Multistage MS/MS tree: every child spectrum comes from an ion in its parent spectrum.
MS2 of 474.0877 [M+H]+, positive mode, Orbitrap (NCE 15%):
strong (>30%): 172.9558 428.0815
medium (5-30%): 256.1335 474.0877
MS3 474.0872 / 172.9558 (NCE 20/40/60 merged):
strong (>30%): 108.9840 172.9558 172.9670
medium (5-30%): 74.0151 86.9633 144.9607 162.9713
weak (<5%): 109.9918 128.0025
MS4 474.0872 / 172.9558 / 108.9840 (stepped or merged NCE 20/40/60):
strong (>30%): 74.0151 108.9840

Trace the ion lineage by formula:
C24H22Cl2NO5+, minus C17H19NO4 gives C7H3Cl2O+, minus CHClO gives C6H2Cl+
formula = C24H21Cl2NO5
smiles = COc1cccc(OC)c1-c1ccc(CC(NC(=O)c2c(Cl)cccc2Cl)C(=O)O)cc1
